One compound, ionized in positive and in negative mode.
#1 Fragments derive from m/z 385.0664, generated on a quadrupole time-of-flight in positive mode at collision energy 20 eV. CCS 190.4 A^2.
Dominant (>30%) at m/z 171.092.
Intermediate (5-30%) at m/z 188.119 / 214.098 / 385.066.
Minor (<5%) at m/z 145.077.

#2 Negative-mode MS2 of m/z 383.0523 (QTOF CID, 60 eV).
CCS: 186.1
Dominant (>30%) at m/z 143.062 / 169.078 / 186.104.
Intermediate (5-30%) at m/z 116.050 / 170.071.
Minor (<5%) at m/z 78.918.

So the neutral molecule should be 384.0591 from 385.0664 as [M+H]+, 384.0596 from 383.0523 as [M-H]-.
Formula: C18H17BrN4O
Fragments: from the [M-H]- precursor, 186.104 C11H12N3-; 170.071 C10H8N3-; 169.078 C11H9N2-; 143.062 C9H7N2-; 78.918 Br-
Smiles: c1cc(NC(=O)NC(C)c2nc(-c3ccccc3)c[nH]2)ccc1Br
Name: 1-(4-bromophenyl)-3-[1-(4-phenyl-1H-imidazol-2-yl)ethyl]urea
